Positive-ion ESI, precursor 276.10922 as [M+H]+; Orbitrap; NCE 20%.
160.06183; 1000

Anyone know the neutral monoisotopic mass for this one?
275.1018
Give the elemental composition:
C12H13N5O3
What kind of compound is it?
Purines and purine derivatives
Please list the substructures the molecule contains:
alcohol; imidazole; pyrimidine
Any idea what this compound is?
Ethenodeoxyadenosine
Enter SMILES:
n12ccnc1c1ncn(C3CC(O)C(CO)O3)c1nc2
